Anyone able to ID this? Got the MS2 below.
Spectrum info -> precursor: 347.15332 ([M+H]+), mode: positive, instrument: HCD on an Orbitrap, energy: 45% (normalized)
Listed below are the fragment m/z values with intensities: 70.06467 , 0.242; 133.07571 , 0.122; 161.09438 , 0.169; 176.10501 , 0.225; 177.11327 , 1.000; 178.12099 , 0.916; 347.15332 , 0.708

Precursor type [M+H]+; M(neutral) = 347.15332 - 1.0073 = 346.1460 Da.
Mass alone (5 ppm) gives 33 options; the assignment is C17H22N4O2S, error -0.9 ppm, RDBE 9.
Fragment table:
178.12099 C9H14N4+, loss of C8H9O2S
177.11327 C9H13N4+, loss of C8H10O2S
176.10501 C9H12N4+, loss of C8H11O2S
161.09438 C9H11N3+, loss of C8H12NO2S
70.06467 C4H8N+, loss of C13H15N3O2S; pyrrolinium (proline/pyrrolidine immonium)
Explained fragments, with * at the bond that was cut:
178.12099 *NCc1nccc(N2CCCC2)n1
177.11327 *NCc1nccc(N2CCCC2)n1
176.10501 *NCc1nccc(N2CCCC2)n1
161.09438 *Cc1nccc(N2CCCC2)n1
Record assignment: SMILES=CCc1ccc(S(=O)(=O)NCc2nccc(N3CCCC3)n2)cc1; formula=C17H22N4O2S
